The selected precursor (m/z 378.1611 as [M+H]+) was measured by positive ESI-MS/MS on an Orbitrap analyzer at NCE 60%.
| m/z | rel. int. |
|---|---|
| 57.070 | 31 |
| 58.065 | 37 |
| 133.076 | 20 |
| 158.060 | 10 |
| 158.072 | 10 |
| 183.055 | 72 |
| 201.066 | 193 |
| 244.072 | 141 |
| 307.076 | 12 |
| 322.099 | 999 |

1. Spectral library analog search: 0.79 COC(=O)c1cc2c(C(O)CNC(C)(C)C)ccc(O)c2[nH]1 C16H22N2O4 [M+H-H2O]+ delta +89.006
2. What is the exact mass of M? 377.1540
3. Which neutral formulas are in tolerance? C15H28N3O4PS (0.0 ppm), C22H20FN3O2 (-0.3 ppm), C9H19F4N9O3 (-2.3 ppm), C15H25F2N5S2 (+5.0 ppm); 48 CHNOPSFCl formulas within 5 ppm
4. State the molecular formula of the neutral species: C22H20FN3O2
5. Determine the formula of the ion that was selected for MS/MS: C22H21FN3O2+
6. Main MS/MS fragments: 322.099 C18H13FN3O2+; 57.070 C4H9+
7. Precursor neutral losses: C4H8 (butene) to 322.099
8. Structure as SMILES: CC(C)Cn1c(-c2ccc(F)cc2)nc2c(c(=O)c3ccccc3n2C)c1=O
